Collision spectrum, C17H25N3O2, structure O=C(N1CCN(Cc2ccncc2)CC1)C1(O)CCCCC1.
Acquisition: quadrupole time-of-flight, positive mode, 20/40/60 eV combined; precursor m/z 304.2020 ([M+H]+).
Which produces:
data:
  - [178.1345, 100]
  - [304.2027, 71]
  - [81.0703, 37]
  - [80.0499, 30]
  - [99.0808, 27]
  - [286.1920, 25]
  - [109.0652, 14]
  - [85.0764, 12]
  - [204.1135, 12]
  - [79.0545, 10]
  - [99.0921, 10]
  - [92.0499, 10]
CCS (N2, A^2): 179.3
